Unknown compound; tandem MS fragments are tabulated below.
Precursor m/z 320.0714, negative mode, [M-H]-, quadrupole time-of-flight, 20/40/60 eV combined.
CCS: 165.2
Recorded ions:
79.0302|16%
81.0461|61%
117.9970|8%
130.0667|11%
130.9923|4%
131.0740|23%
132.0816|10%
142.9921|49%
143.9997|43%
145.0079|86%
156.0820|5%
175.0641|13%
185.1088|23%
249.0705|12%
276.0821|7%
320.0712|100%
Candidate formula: C14H15N3O4S. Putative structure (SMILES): Cn1cc(S(=O)(=O)N2CCCc3c(C(=O)O)cccc32)cn1. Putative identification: 1-[(1-methyl-1H-pyrazol-4-yl)sulfonyl]-1,2,3,4-tetrahydroquinoline-5-carboxylic acid.
